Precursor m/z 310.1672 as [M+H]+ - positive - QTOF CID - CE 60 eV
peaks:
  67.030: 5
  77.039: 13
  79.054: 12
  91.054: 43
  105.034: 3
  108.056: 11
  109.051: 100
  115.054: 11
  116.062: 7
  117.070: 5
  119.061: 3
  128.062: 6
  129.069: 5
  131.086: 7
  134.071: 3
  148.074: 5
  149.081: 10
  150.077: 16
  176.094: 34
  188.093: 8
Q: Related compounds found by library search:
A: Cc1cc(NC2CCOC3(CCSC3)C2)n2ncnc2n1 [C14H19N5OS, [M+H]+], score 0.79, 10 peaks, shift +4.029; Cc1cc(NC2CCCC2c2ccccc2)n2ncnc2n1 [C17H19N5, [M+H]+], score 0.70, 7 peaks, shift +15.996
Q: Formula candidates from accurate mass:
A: C9H21ClFN9 (+2.2 ppm), C17H19N5O (+3.1 ppm), C13H24FNO6 (+3.7 ppm), C16H23NO5 (+7.4 ppm), C14H23N5OS (-7.8 ppm); 20 CHNOPSFCl formulas within 10 ppm
Q: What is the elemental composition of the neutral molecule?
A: C17H19N5O
Q: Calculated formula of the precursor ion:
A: C17H20N5O+
Q: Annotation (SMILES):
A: Cc1cc(NC2CCOC(c3ccccc3)C2)n2ncnc2n1
